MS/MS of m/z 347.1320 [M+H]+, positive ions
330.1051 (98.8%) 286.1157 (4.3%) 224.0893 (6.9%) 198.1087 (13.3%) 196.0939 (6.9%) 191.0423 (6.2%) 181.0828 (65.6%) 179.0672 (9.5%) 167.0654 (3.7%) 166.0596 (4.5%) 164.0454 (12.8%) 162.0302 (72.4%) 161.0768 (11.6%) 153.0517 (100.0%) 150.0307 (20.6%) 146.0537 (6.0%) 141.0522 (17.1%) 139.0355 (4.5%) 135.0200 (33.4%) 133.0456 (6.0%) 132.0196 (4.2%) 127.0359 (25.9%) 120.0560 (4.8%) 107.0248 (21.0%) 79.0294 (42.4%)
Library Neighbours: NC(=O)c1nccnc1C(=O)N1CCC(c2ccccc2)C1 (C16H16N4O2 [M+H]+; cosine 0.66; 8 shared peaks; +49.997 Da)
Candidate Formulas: C14H25F3O2S2 (-0.2 ppm), C17H16F2N4O2 (+1.7 ppm), C12H16F6N4O (+5.5 ppm), C20H23FS2 (+6.4 ppm), C17H21F3O2S (+9.5 ppm); 81 CHNOPSFCl formulas within 10 ppm
Formula: C17H16F2N4O2
Fragments: 330.1051 C17H14F2N3O2+, 162.0302 C7H4N3O2+, 153.0517 C9H7F2+
Neutral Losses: H3N (ammonia) to 330.1051
Name: 3-[4-(3,4-difluorophenyl)piperidine-1-carbonyl]pyrazine-2-carboxamide
Smiles: NC(=O)c1nccnc1C(=O)N1CCC(c2ccc(F)c(F)c2)CC1
Instrument: Bruker timsTOF Pro 2
Collision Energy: 40 eV
Ccs: 180.3
